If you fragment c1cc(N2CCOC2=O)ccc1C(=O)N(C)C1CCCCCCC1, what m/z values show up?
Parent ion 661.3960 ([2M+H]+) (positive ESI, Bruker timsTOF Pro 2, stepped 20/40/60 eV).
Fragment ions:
Ion m/z,I(rel),assignment
164.071,5,C9H10NO2+
190.050,7,C10H8NO3+
221.093,44,C11H13N2O3+
331.202,100,C19H27N2O3+
